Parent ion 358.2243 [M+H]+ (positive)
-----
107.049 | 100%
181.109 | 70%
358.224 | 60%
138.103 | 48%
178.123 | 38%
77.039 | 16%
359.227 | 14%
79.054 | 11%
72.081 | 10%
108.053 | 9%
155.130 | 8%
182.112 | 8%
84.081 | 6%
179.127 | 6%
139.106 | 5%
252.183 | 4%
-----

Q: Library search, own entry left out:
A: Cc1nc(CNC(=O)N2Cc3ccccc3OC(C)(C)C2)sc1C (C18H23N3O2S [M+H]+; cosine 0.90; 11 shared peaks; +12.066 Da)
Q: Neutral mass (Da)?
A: 357.2165
Q: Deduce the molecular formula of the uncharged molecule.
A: C19H27N5O2
Q: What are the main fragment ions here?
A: 181.109 C8H13N4O+, 178.123 C11H16NO+, 155.130 C7H15N4+, 138.103 C7H12N3+, 107.049 C7H7O+, 79.054 C6H7+, 77.039 C6H5+, 72.081 C4H10N+
Q: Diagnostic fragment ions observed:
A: 77.039 = phenyl
Q: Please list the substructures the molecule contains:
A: urea, benzene ring
Q: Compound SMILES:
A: CC1(C)CN(C(=O)NCc2n[nH]c(C(C)(C)C)n2)Cc2ccccc2O1
Q: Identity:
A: N-[(5-tert-butyl-1H-1,2,4-triazol-3-yl)methyl]-2,2-dimethyl-2,3,4,5-tetrahydro-1,4-benzoxazepine-4-carboxamide
Q: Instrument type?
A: Bruker timsTOF Pro 2
Q: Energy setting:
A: stepped 20/40/60 eV
Q: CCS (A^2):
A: 188.3
